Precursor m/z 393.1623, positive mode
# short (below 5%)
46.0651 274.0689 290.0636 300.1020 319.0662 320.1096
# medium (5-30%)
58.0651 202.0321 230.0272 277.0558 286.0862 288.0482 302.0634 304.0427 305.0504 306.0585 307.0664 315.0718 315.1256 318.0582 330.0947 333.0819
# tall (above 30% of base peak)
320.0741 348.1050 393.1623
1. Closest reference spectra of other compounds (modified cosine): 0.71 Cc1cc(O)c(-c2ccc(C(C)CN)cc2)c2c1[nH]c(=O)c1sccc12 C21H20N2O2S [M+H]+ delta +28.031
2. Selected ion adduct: [M+H]+
3. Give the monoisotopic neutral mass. 392.1558
4. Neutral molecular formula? C23H24N2O2S
5. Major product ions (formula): 348.1050 C21H18NO2S+; 320.0741 C19H14NO2S+; 306.0585 C18H12NO2S+; 305.0504 C18H11NO2S+; 302.0634 C19H12NOS+; 230.0272 C12H8NO2S+; 202.0321 C11H8NOS+; 58.0651 C3H8N+
6. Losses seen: C2H7N (dimethylamine or ethylamine) to 348.1050
7. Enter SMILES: Cc1cc(O)c(-c2ccc(C(C)CN(C)C)cc2)c2c1[nH]c(=O)c1sccc12
8. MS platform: Orbitrap ID-X, MSn scans merged into one pseudo-MS2
9. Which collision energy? stepped or merged NCE 20/30/40/45/60
